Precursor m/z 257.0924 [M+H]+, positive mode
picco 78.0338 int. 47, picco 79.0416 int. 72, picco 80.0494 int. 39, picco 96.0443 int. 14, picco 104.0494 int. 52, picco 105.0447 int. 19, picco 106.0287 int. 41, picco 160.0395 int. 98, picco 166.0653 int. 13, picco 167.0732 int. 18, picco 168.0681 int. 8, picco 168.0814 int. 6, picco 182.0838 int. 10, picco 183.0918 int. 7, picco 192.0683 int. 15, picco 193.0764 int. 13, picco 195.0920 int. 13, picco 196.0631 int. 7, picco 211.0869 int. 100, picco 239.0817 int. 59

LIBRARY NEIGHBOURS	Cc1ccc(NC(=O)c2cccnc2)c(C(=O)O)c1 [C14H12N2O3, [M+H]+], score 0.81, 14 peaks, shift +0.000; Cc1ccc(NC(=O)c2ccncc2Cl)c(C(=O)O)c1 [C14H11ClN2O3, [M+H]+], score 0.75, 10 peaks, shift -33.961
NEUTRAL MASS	256.0848
FORMULA	C14H12N2O3
NEUTRAL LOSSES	H2O (water) to 239.0817; CH2O2 (formic acid (or H2O + CO)) to 211.0869
RDBE	10
SMILES	C(=O)(O)c1cccc(C)c1NC(=O)c1ccncc1
INSTRUMENT	Orbitrap ID-X
COLLISION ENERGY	NCE 60%
